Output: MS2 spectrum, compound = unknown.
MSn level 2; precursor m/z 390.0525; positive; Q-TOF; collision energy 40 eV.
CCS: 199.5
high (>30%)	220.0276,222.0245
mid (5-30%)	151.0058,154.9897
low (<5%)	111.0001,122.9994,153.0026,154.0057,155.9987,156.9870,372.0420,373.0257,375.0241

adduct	[M+H]+
precursor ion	C17H14Cl2N5O2+
fragments	373.0257 C17H11Cl2N4O2+, 220.0276 C10H7ClN3O+, 151.0058 C7H4ClN2+
neutral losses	H3N (ammonia) to 373.0257
formula	C17H13Cl2N5O2
groups	amide, benzene ring, aryl chloride
smiles	Cc1nn(-c2cccc(Cl)c2)nc1C(=O)Nc1ccc(C(N)=O)c(Cl)c1
